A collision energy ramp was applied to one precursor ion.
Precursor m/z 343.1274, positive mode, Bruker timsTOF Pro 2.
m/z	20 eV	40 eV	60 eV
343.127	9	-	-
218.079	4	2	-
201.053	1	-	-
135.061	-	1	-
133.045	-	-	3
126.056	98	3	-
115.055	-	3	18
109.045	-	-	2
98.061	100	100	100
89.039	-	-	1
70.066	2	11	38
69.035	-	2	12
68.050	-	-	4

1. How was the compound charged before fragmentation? [M+H]+
2. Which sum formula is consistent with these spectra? C16H17F3N2O3
3. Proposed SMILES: O=C(CN1CCCC1=O)NC1(c2cccc(OC(F)(F)F)c2)CC1
